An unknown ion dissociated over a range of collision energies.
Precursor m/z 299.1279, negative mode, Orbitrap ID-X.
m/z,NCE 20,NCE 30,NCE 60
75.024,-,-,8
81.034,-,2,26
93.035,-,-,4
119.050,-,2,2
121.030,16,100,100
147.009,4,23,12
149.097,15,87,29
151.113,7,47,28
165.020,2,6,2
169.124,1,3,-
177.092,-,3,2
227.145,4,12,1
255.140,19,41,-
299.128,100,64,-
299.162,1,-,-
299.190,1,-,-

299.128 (C18H19O4-) is most intense at low collision energy but is overtaken by 121.030 (C7H5O2-) at high collision energy.
{"adduct": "[M-H]-", "formula": "C18H20O4", "smiles": "O=C(O)c1ccccc1C(=O)OC1CC2CC1C1CCCC21"}
